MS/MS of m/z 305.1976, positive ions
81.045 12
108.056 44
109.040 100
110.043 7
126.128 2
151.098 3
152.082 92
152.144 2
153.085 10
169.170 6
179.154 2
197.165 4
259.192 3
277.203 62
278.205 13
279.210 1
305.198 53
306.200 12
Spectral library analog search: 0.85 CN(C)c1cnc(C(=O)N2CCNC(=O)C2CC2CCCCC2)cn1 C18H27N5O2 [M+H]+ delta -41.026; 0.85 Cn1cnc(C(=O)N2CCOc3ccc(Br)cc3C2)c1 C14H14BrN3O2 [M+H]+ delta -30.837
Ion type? [M+H]+
Monoisotopic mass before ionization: 304.1899
Formulas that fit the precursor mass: C16H24N4O2 (+1.3 ppm), C14H29N2O3P (-4.1 ppm), C11H24F4N4O (+5.6 ppm); 12 CHNOPSFCl formulas within 10 ppm
Based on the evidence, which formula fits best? C16H24N4O2
Fragment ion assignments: 277.203 C15H25N4O+; 152.082 C7H10N3O+; 109.040 C5H5N2O+; 108.056 C5H6N3+; 81.045 C4H5N2+
Determine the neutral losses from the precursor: CO (carbon monoxide) to 277.203
Which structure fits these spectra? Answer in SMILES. Cc1nc(C(=O)N2CCNC(=O)C2CC2CCCCC2)c[nH]1
Instrument: Bruker timsTOF Pro 2
Collision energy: stepped 20/40/60 eV
CCS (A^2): 178.9
